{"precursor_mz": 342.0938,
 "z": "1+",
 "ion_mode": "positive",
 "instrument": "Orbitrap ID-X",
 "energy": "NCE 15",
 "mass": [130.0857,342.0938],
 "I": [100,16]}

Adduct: [M+H]+
Candidate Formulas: C14H19N3O3S2 (-0.8 ppm), C13H15N3O8 (+1.8 ppm), C13H14F2N5O2P (+3.5 ppm), C22H12FNO2 (+3.9 ppm); 40 CHNOPSFCl formulas within 5 ppm
Formula: C14H19N3O3S2
Fragments: 130.0857 C6H12NO2+
Smiles: Cc1sc2nc(SCCCC(=O)NCCO)[nH]c(=O)c2c1C
